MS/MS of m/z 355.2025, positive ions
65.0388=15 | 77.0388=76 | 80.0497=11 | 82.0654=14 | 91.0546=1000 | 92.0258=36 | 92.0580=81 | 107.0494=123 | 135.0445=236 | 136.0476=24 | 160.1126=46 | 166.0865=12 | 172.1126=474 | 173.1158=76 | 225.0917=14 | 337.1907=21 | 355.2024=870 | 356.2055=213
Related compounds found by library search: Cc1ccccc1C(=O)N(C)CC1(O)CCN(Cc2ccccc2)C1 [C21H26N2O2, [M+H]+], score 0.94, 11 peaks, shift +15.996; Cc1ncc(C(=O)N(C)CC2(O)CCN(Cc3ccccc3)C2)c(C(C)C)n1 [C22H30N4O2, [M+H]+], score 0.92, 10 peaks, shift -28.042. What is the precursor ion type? [M+H]+. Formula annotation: C21H26N2O3. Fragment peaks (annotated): 172.1126 C12H14N+, 135.0445 C8H7O2+, 91.0546 C7H7+. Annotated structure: COc1cccc(C(=O)N(C)CC2(O)CCN(Cc3ccccc3)C2)c1. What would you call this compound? N-[(1-benzyl-3-hydroxypyrrolidin-3-yl)methyl]-3-methoxy-N-methylbenzamide. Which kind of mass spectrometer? Bruker timsTOF Pro 2. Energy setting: 20/40/60 eV combined. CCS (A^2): 184.9.
